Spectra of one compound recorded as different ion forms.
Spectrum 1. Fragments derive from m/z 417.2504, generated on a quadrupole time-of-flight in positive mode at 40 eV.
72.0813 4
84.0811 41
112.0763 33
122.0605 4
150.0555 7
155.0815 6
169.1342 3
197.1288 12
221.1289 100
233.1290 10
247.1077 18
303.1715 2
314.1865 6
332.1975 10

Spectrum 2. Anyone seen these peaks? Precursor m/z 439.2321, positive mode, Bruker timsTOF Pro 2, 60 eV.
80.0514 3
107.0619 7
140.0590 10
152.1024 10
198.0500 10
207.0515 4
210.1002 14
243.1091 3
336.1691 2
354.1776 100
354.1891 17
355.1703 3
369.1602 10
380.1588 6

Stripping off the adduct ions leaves 416.2431 from 417.2504 as [M+H]+, 416.2429 from 439.2321 as [M+Na]+.
- Write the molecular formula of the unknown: C22H32N4O4
- Assigned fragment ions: from the [M+H]+ precursor, 247.1077 C13H15N2O3+, 221.1289 C12H17N2O2+, 197.1288 C10H17N2O2+, 112.0763 C6H10NO+, 84.0811 C5H10N+
- Tentative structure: CC(C)NC(=O)N1CCCC(C(=O)Nc2cccc(OCC(=O)N3CCCC3)c2)C1
